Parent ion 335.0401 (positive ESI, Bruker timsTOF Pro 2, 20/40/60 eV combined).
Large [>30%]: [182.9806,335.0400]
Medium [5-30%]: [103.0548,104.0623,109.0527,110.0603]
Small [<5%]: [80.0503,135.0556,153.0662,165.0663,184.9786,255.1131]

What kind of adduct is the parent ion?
[M+H]+
Chemical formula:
C15H15BrN2O2
Label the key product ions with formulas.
182.9806 C8H8Br+; 110.0603 C6H8NO+; 109.0527 C6H7NO+; 104.0623 C8H8+; 103.0548 C8H7+
SMILES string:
Cc1cccc(CNC(=O)c2ccn(C)c(=O)c2)c1Br
